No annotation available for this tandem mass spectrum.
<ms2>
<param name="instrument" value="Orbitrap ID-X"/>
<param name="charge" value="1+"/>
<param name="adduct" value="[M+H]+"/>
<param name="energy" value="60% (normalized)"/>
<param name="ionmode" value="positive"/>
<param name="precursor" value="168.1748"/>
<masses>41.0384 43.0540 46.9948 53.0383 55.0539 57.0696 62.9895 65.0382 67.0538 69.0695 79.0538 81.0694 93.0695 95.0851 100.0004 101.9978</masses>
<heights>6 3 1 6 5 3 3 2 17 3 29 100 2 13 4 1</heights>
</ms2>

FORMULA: C11H21N
CLASS: Prenol lipids / Monoterpenoids
NAME: N,2,3,3-tetramethylbicyclo[2.2.1]heptan-2-amine
SMILES: CNC1(C)C2CCC(C2)C1(C)C
REPORTED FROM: Wettsteinia inversa
